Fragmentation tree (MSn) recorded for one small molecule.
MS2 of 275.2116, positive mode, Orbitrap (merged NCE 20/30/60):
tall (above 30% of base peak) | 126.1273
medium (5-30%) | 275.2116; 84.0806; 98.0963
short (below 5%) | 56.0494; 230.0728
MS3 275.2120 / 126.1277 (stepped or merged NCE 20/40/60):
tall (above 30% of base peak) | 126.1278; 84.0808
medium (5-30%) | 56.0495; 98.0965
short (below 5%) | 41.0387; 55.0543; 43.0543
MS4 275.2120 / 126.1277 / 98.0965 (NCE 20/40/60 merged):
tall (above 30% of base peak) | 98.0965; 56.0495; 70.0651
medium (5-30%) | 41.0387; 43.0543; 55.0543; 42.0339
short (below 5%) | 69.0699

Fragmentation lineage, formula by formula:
C17H27N2O+, minus C9H11NO gives C8H16N+, minus C2H4 gives C6H12N+
{"adduct": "[M+H]+", "formula": "C17H26N2O", "class": "Carboxylic acids and derivatives / Amino acids, peptides, and analogues", "smiles": "CCCN1CCCCC1C(=O)Nc1c(C)cccc1C", "name": "Ropivacaine"}
